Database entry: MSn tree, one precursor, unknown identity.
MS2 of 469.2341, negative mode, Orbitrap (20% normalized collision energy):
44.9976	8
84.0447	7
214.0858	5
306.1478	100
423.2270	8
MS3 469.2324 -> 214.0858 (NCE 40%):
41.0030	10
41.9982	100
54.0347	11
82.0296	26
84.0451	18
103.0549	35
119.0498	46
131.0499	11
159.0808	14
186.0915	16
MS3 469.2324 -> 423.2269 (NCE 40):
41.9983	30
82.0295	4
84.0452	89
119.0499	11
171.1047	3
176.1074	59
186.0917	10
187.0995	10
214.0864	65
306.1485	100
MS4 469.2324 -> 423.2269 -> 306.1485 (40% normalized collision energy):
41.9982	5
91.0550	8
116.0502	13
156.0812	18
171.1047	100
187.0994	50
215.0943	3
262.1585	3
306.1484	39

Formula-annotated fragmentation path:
C26H33N2O6- -(C13H21NO4)-> C13H12NO2-
C26H33N2O6- -(CH2O2)-> C25H31N2O4- -(C5H11NO2)-> C20H20NO2-
{"adduct": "[M+HCOO]-", "formula": "C25H32N2O4", "smiles": "COC(=O)CCCNC(=O)C(Cc1ccccc1)NC(=O)c1ccc(C(C)(C)C)cc1"}
